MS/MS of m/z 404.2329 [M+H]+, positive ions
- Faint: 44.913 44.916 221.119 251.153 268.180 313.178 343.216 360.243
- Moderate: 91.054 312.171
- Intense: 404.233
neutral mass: 403.2260
formula: C25H29N3O2
neutral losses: C7H8 (toluene) to 312.171
class: Organoheterocyclic compounds > Quinolines and derivatives > Indoloquinolines
groups: tertiary amine; carbamate; benzene ring; indole; piperidine
smiles: c12cccc3c1c(cn2C)CC1C3CC(CNC(=O)OCc2ccccc2)CN1C
name: metergoline
instrument: Orbitrap ID-X
collision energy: NCE 20
